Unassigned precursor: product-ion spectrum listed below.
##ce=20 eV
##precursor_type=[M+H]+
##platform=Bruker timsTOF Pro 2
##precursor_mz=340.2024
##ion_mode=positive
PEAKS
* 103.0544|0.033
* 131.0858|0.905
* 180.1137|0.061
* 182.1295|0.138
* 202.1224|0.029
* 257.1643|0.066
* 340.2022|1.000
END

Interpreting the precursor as [M+H]+ gives M = 340.2024 - 1.0073, i.e. 339.1951 Da.
The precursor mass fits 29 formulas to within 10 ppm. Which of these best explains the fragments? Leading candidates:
C20H25N3O2 +1.3 ppm, 100%
C17H26FN3O3 -2.1 ppm, 95%
C13H22FN9O +5.9 ppm, 100%
Coverage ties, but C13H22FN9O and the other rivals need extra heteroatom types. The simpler C20H25N3O2 is right (+1.3 ppm; RDBE 10).
Peak-by-peak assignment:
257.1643 C16H21N2O+, loss of C4H5NO
182.1295 C9H16N3O+, loss of C11H10O
180.1137 C9H14N3O+, loss of C11H12O
131.0858 C10H11+, loss of C10H15N3O2
103.0544 C8H7+, loss of C12H19N3O2
Explained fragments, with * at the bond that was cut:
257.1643 *CN1CCN(C(=O)C2(c3ccccc3)CCC2)CC1
182.1295 *N1CCN(Cc2cc(C)on2)CC1
180.1137 *N1CCN(Cc2cc(C)on2)CC1
131.0858 *C1(c2ccccc2)CCC1
This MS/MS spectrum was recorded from C1CN(Cc2cc(C)on2)CCN1C(=O)C1(c2ccccc2)CCC1, which has the formula C20H25N3O2.
